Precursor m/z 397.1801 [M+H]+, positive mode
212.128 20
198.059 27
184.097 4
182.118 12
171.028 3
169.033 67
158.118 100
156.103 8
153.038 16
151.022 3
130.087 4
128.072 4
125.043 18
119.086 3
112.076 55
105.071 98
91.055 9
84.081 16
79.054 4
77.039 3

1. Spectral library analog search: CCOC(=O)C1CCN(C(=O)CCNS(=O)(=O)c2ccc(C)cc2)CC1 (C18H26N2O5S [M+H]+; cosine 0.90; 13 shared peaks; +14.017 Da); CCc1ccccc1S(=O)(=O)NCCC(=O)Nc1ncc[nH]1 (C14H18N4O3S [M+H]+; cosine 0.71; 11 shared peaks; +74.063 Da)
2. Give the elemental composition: C19H28N2O5S
3. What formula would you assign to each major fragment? 212.128 C11H18NO3+, 198.059 C9H12NO2S+, 169.033 C8H9O2S+, 158.118 C8H16NO2+, 153.038 C8H9OS+, 125.043 C7H9S+, 112.076 C6H10NO+, 105.071 C8H9+
4. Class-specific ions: 84.081 = tetrahydropyridinium (piperidine type)
5. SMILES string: CCOC(=O)C1CCN(C(=O)CCNS(=O)(=O)c2cc(C)ccc2C)CC1
6. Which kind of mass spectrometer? Bruker timsTOF Pro 2
7. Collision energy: 40 eV
8. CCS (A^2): 193.9
